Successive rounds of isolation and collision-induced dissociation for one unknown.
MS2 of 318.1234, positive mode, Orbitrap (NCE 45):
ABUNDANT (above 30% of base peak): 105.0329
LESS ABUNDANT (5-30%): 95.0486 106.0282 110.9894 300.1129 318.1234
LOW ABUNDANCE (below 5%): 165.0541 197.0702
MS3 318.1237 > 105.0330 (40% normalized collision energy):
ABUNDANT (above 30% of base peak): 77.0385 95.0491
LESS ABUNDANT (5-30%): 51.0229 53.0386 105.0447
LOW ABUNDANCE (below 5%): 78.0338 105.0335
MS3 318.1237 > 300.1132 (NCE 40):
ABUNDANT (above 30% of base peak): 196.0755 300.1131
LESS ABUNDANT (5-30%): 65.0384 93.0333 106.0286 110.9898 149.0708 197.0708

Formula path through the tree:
C19H16N3O2+ -(C12H11N3O)-> C7H5O+
C19H16N3O2+ -(H2O)-> C19H14N3O+
adduct: [M+H]+
formula: C19H15N3O2
smiles: O=C(Nc1ccc(NC(=O)c2cccnc2)cc1)c1ccccc1
